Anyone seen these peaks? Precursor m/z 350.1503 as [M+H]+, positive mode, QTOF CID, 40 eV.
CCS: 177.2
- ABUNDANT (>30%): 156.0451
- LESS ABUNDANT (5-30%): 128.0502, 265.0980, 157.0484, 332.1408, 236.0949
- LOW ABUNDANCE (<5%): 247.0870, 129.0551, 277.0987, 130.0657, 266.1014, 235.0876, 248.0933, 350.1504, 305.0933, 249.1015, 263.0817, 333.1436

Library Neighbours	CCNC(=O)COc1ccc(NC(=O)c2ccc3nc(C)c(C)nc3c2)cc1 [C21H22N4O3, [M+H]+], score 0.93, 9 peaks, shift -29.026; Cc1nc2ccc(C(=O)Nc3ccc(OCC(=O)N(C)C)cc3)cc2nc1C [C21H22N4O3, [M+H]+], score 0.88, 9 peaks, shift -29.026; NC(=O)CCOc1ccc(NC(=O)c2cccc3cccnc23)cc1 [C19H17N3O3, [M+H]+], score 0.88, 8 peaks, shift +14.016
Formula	C20H19N3O3
Precursor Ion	C20H20N3O3+
Fragments	265.0980 C16H13N2O2+; 156.0451 C10H6NO+; 128.0502 C9H6N+
Smiles	CCNC(=O)COc1cccc(NC(=O)c2ccc3ncccc3c2)c1
